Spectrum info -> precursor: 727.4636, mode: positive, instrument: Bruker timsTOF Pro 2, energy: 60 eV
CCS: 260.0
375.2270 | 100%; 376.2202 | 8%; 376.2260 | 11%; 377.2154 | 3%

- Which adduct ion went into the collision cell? [2M+Na]+
- Which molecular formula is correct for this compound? C19H32N2O4
- Unsaturation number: 5
